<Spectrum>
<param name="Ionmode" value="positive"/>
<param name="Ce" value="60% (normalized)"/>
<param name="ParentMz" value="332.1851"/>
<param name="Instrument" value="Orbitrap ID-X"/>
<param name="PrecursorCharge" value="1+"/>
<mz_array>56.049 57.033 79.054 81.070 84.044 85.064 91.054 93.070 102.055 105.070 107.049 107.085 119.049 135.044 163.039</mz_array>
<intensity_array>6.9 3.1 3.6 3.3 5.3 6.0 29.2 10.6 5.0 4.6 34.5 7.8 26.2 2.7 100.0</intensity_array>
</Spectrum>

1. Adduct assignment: [M+NH4]+
2. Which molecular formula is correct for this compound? C19H22O4
3. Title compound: Anisocoumarin h
4. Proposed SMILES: CC(C)=CC(O)CC(C)=CCOc1ccc2ccc(=O)oc2c1
5. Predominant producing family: Rutaceae
